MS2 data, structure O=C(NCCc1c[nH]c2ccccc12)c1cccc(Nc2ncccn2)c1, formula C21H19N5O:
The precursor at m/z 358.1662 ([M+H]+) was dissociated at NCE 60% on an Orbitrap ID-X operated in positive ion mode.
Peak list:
STRONG (above 30% of base peak): [144.0809 / 170.0715]
MEDIUM (5-30%): [198.0664]
WEAK (below 5%): [117.0700 / 143.0605 / 143.0731]
